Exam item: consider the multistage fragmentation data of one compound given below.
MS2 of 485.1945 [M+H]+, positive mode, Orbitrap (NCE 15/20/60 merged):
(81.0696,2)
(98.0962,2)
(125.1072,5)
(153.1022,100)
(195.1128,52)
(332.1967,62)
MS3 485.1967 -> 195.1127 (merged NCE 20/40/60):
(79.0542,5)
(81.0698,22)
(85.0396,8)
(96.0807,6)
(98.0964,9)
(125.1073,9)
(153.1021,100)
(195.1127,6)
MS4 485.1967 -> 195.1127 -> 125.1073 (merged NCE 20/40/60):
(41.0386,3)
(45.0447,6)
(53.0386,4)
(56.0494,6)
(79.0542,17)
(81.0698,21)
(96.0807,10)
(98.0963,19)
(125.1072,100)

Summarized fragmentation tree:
C25H30ClN4O4+ -(C15H15ClN2O2)-> C10H15N2O2+ -(C3H2O2)-> C7H13N2+
Best-fit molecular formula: C25H29ClN4O4
In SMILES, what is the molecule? CCOc1ccc(NC(=O)CC2C(=O)NC3CCCCC3N2C(=O)Nc2cccc(Cl)c2)cc1
